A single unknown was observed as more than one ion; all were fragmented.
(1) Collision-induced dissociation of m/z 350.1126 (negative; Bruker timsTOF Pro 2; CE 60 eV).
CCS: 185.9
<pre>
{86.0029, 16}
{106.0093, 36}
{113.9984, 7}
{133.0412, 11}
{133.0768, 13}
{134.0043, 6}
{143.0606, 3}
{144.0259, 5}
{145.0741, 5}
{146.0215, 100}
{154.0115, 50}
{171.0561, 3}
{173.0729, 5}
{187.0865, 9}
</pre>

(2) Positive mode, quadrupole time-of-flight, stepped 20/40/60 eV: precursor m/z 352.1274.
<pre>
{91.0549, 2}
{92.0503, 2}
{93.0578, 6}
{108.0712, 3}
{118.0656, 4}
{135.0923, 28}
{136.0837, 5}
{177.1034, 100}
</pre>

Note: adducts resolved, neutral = 351.1199 from 350.1126 as [M-H]-, 351.1201 from 352.1274 as [M+H]+.
Formula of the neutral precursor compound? C17H16F3N3O2. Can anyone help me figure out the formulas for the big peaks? from the [M-H]- precursor, 146.0215 C6H3F3N-; 133.0768 C8H9N2-; 133.0412 C7H5N2O-; 106.0093 C6HFN-; 86.0029 C6N-. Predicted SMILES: CC(=O)Nc1cccc(NC(C)C(=O)Nc2ccc(F)c(F)c2F)c1.
